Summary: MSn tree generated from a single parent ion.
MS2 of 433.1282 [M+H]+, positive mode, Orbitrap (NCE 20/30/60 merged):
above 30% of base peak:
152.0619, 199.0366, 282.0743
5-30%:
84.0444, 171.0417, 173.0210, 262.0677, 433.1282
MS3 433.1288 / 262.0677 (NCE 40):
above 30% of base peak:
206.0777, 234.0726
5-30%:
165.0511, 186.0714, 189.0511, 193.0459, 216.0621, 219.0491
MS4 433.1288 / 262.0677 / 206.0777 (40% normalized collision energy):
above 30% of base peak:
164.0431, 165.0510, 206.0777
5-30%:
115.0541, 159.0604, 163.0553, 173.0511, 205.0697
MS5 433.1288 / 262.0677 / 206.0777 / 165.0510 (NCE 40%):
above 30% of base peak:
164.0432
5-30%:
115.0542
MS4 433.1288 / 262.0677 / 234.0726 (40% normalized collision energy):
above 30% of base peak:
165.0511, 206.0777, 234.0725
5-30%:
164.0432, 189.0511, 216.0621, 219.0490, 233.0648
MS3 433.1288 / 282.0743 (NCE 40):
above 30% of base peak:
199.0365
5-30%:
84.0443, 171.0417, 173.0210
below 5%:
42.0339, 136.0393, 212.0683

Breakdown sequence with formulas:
C21H17F4N4O2+, minus C7H7F2N3 gives C14H10F2NO2+, minus C2O2 gives C12H10F2N+, minus C2H3N gives C10H7F2+
C21H17F4N4O2+, minus C7H7F2N3 gives C14H10F2NO2+, minus CO gives C13H10F2NO+
C21H17F4N4O2+, minus C7H6FN3 gives C14H11F3NO2+
{"formula": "C21H16F4N4O2", "class": "Trifluoromethylbenzenes", "smiles": "CC1=C(C(=O)Nc2cc3cn[nH]c3cc2F)C(c2ccc(C(F)(F)F)cc2)CC(=O)N1"}
